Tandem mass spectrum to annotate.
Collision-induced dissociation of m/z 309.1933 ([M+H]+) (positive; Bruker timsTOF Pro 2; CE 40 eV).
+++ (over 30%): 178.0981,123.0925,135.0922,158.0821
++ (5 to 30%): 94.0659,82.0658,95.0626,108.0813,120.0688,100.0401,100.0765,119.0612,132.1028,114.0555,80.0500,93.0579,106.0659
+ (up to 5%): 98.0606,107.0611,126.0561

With [M+H]+ as the ion type, we get M = 309.1933 - 1.0073 = 308.1860.
We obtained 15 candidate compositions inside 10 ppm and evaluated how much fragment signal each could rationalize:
C15H24N4O3 +3.8 ppm, 96%
C13H21FN8 -4.2 ppm, 56%
C9H25N8O2P +7.2 ppm, 67%
C20H24N2O -9.2 ppm, 58%
Preferred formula C15H24N4O3 -- +3.8 ppm, RDBE 6, strongest fragment support.
Working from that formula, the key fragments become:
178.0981 C9H12N3O+, loss of C6H13NO2
158.0821 C7H12NO3+, loss of C8H13N3
135.0922 C8H11N2+, loss of C7H14N2O3
123.0925 C7H11N2+, loss of C8H14N2O3
120.0688 C7H8N2+, loss of C8H17N2O3
100.0401 C4H6NO2+, loss of C11H19N3O
95.0626 C5H7N2+, loss of C10H18N2O3
94.0659 C6H8N+, loss of C9H17N3O3
82.0658 C5H8N+, loss of C10H17N3O3
Give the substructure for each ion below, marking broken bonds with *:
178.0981 *C(=O)NCc1c(C2CC2)cnn1C
158.0821 *C(=O)N1CC(OC)CC1CO
135.0922 *Cc1c(C2CC2)cnn1C
123.0925 *c1c(C2CC2)cnn1C
Verdict: COC1CC(CO)N(C(=O)NCc2c(C3CC3)cnn2C)C1 (formula C15H24N4O3).
